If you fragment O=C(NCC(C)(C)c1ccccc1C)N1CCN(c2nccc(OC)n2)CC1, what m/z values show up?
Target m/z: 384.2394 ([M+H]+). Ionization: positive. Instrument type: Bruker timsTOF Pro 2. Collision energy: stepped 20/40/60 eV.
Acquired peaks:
strong (>30%): 152.0824 195.1249
medium (5-30%): 109.0403 178.0980 179.0938 221.1040 384.2402
weak (<5%): 105.0705
